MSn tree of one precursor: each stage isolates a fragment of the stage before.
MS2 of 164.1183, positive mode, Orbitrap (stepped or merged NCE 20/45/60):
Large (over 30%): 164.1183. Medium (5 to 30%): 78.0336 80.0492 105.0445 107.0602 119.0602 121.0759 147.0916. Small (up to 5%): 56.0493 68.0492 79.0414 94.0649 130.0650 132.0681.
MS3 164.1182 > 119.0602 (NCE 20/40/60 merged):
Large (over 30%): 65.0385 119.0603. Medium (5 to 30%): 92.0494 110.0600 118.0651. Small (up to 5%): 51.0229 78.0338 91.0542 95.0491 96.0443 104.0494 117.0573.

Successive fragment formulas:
C9H14N3+ -(C2H7N)-> C7H7N2+
1. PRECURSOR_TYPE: [M+H]+
2. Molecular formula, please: C9H13N3
3. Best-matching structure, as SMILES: NC1CCN(c2cccnc2)C1
